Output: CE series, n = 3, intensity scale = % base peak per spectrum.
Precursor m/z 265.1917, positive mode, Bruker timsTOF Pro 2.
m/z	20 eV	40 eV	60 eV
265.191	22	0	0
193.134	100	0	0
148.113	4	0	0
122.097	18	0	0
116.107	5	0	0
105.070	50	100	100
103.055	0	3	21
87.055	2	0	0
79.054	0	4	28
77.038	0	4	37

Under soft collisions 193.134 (C11H17N2O+) leads; under hard collisions 105.070 (C8H9+) leads.
Adduct	[M+H]+
Fragments	193.134 C11H17N2O+, 122.097 C8H12N+, 105.070 C8H9+, 103.055 C8H7+, 79.054 C6H7+, 77.038 C6H5+
Formula	C15H24N2O2
Smiles	Cc1ccccc1CNC(=O)CN(C)C(C)(C)CO
Name	2-[(1-hydroxy-2-methylpropan-2-yl)(methyl)amino]-N-[(2-methylphenyl)methyl]acetamide
